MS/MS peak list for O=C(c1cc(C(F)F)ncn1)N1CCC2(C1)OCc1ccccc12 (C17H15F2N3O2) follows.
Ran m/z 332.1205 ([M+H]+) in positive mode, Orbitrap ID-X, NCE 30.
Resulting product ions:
strong (>30%): 131.0855 [C10H11+] 157.0886 [C11H11N+] 159.0805 [C11H11O+]
medium (5-30%): 129.0699 [C10H9+] 141.0699 [C11H9+] 186.0475 [C7H6F2N3O+] 286.1155 [C16H14F2N3+] 314.1106 [C17H14F2N3O+]
